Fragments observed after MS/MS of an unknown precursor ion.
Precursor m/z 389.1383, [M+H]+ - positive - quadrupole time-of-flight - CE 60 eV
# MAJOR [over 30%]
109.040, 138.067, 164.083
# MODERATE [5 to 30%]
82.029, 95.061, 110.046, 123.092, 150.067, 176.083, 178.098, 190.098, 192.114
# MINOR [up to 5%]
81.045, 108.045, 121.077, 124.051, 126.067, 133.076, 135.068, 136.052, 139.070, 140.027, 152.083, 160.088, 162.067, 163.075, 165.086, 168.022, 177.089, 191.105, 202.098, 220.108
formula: C19H21ClN4O3
smiles: COc1ccnc(N2CCC(C(=O)N3CCOc4c(Cl)cccc43)CC2)n1
